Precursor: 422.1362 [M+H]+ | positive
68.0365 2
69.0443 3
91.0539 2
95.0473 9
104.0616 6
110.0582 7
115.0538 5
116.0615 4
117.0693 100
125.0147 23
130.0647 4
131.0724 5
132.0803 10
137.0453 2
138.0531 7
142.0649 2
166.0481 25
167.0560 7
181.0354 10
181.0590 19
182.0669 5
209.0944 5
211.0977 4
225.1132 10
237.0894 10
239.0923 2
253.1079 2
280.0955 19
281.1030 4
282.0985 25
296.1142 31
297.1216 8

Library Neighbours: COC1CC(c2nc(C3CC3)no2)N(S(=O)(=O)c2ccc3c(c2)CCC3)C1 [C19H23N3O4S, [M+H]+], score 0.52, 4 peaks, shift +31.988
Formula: C22H20ClN5O2
Precursor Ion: C22H21ClN5O2+
Groups: benzene ring, imidazole, pyrimidine, aryl chloride
Smiles: Cn1c(=O)[nH]c(=O)c2c1nc(N1CCc3ccccc3C1)n2Cc1ccccc1Cl
Instrument: Orbitrap ID-X
Collision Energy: 60% (normalized)
